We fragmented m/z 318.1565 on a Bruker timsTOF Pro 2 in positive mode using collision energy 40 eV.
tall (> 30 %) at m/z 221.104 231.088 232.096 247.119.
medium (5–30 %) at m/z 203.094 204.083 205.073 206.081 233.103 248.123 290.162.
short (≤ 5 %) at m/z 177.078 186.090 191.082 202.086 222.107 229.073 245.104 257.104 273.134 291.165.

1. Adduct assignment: [M+H]+
2. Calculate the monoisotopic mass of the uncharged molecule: 317.1488
3. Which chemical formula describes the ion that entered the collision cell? C15H20N5O3+
4. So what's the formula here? C15H19N5O3
5. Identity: 4-(4-amino-6,7-dimethoxyquinazolin-2-yl)-3-methylpiperazin-2-one
6. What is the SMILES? COc1cc2nc(N3CCNC(=O)C3C)nc(N)c2cc1OC
